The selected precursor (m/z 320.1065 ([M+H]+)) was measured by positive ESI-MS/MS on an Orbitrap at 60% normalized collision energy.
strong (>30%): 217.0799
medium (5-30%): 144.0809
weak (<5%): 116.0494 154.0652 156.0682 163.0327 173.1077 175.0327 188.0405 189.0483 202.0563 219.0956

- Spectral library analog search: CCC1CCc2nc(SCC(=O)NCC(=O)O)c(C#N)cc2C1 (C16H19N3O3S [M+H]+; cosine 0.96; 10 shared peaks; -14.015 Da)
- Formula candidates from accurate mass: C15H17N3O3S (+0.5 ppm), C13H19F2N3S2 (+1.2 ppm), C10H20F3N3OS2 (-2.4 ppm), C12H15F6NO2 (-4.6 ppm); 31 CHNOPSFCl formulas within 5 ppm
- Chemical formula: C15H17N3O3S
- formula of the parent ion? C15H18N3O3S+
- Candidate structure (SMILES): C1CCCc2nc(SCC(=O)NCC(=O)O)c(C#N)cc2C1
